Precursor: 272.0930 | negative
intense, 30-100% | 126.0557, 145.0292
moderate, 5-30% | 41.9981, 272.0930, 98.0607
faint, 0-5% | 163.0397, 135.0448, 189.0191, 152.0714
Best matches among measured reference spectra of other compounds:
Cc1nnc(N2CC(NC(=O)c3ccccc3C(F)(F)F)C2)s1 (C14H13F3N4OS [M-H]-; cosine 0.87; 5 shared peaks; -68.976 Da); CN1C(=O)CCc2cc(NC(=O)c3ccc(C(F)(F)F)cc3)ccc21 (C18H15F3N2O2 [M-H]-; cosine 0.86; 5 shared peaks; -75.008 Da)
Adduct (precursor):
[M-H]-
Monoisotopic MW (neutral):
273.1001
Q: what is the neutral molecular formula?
C15H15NO4
Annotated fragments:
145.0292 C9H5O2-, 126.0557 C6H8NO2-, 98.0607 C5H8NO-, 41.9981 CNO-
Structural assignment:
O=C(NCC1(O)CCC1)c1cc(=O)c2ccccc2o1
Instrument:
Orbitrap ID-X
CE:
NCE 20
